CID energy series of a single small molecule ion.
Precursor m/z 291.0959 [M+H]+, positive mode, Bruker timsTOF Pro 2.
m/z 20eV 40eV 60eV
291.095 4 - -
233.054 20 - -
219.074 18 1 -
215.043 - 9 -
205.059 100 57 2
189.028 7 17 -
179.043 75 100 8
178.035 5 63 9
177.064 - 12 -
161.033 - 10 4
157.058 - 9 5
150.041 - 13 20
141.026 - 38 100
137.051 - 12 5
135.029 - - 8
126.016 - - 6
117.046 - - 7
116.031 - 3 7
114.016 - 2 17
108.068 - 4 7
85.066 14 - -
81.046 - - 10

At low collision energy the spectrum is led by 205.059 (C8H8F3N2O+); at high energy, 141.026 (C6H3F2N2+) takes over.
FRAGMENTS	233.054 C9H8F3N2O2+, 219.074 C9H10F3N2O+, 205.059 C8H8F3N2O+, 179.043 C6H6F3N2O+, 178.035 C6H5F3N2O+, 177.064 C7H8F3N2+, 150.041 C5H5F3N2+, 141.026 C6H3F2N2+
FORMULA	C12H13F3N2O3
SMILES	C=CCOC(C)C(=O)Nc1cc(C(F)(F)F)c[nH]c1=O
